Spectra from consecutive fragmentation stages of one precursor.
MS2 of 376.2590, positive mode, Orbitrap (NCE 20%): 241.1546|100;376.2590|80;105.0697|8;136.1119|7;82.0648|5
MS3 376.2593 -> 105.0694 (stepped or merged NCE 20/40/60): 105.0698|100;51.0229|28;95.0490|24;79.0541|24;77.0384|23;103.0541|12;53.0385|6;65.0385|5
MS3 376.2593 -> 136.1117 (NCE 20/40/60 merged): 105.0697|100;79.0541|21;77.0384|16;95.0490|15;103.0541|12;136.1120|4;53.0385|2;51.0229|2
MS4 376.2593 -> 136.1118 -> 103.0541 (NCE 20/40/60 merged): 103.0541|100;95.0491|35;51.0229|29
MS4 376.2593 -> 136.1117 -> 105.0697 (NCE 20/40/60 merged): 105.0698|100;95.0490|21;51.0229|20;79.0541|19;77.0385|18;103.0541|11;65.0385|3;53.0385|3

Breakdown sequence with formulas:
C21H34N3O3+ -(C13H25N3O3)-> C8H9+
C21H34N3O3+ -(C12H20N2O3)-> C9H14N+ -(CH7N)-> C8H7+
C21H34N3O3+ -(C12H20N2O3)-> C9H14N+ -(CH5N)-> C8H9+
1. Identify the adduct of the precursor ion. [M+H]+
2. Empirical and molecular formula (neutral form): C21H33N3O3
3. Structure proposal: CCOC1CC(CNC(=O)N(C)Cc2cccc(C)c2)(N2CCOCC2)C1
